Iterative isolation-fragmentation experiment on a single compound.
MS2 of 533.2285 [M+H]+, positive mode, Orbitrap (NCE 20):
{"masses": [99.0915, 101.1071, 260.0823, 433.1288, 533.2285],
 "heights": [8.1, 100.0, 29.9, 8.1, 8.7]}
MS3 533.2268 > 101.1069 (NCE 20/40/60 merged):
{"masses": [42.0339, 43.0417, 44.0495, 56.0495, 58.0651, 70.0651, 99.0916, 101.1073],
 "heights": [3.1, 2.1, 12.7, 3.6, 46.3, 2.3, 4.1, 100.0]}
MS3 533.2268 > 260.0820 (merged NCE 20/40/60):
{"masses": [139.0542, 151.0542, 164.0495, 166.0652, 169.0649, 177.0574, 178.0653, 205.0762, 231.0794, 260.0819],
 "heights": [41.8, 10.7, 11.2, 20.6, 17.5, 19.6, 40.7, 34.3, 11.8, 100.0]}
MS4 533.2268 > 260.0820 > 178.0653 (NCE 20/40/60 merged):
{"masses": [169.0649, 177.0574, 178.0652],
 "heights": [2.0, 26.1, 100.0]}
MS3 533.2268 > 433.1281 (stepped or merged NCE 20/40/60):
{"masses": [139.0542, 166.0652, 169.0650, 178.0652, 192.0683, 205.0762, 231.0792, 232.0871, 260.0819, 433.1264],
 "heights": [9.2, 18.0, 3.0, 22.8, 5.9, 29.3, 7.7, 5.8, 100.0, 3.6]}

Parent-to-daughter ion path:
C29H28F3N6O+ -(C24H15F3N4O)-> C5H13N2+
C29H28F3N6O+ -(C13H18F3N3)-> C16H10N3O+
C29H28F3N6O+ -(C5H12N2)-> C24H16F3N4O+
FORMULA	C29H27F3N6O
SMILES	Cc1ccc(C(=O)Nc2ccc(CN3CCN(C)CC3)c(C(F)(F)F)c2)cc1C#Cc1cnc2ccnn2c1
